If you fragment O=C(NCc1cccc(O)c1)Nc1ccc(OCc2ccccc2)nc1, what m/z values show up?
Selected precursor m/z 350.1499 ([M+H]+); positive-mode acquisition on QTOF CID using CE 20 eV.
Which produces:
moz 350.150 | abundance 31 | annotation C20H20N3O3+
moz 227.082 | abundance 9 | annotation C13H11N2O2+
moz 201.103 | abundance 15 | annotation C12H13N2O+
moz 197.096 | abundance 7
moz 184.076 | abundance 10 | annotation C12H10NO+
moz 154.061 | abundance 3 | annotation C6H8N3O2+
moz 137.035 | abundance 4 | annotation C6H5N2O2+
moz 111.056 | abundance 3 | annotation C5H7N2O+
moz 107.049 | abundance 4 | annotation C7H7O+
moz 91.054 | abundance 100 | annotation C7H7+
Collision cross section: 191.4
